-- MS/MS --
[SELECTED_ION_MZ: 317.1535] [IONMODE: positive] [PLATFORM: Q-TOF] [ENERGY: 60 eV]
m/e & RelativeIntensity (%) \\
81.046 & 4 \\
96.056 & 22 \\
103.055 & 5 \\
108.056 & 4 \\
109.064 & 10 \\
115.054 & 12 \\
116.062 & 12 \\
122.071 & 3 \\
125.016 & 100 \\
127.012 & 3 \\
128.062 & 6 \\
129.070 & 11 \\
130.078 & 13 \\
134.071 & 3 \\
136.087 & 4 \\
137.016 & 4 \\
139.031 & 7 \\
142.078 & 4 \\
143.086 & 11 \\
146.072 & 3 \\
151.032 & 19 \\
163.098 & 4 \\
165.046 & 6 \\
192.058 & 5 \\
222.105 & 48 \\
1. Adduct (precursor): [M+H]+
2. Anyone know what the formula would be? C17H21ClN4
3. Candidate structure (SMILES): c1ccc(Cl)cc1C1(C)CCN(Cc2nccc(N)n2)CC1
